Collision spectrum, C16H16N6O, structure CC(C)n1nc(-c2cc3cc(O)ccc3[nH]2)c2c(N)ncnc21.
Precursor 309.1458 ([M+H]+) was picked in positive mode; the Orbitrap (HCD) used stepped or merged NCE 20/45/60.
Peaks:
INTENSE: 309.1461 [C16H17N6O+]; 267.0991 [C13H11N6O+]. MODERATE: 250.0723 [C13H8N5O+]; 249.0884 [C13H9N6+]; 240.0882; 239.1039 [C12H11N6+]; 222.0773 [C12H8N5+]; 195.0544. FAINT: 223.0614; 196.0505; 132.0442 [C8H6NO+].
